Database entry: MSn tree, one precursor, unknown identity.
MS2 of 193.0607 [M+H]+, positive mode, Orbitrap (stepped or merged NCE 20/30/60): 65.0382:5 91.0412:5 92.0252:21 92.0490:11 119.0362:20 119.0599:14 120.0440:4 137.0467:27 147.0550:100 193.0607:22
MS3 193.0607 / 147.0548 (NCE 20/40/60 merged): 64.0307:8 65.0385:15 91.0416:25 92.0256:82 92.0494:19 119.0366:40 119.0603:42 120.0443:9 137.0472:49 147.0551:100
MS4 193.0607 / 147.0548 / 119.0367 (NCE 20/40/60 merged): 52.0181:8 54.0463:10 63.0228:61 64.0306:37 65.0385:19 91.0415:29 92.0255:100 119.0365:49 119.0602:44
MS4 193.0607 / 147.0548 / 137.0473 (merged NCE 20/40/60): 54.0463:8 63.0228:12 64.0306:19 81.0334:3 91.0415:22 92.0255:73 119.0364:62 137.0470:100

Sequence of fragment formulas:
C9H9N2O3+, minus CH2O2 gives C8H7N2O+, minus CH2N gives C7H5NO+
What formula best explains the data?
C9H8N2O3
Structure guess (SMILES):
O=C(O)Cn1[nH]c2ccccc2c1=O
